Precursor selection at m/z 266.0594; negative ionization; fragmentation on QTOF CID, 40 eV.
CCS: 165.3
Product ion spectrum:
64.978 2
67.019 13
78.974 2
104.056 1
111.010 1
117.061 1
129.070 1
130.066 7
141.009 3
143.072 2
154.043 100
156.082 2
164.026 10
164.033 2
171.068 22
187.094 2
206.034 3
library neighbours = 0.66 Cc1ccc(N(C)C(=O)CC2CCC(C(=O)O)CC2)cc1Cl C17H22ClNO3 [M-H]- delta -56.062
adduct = [M-H]-
formula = C13H14ClNO3
fragments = 206.034 C11H9ClNO-; 164.026 C9H7ClN-; 130.066 C9H8N-; 67.019 C4H3O-
smiles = Cc1ccc(N(C)C(=O)C2CC2C(=O)O)cc1Cl
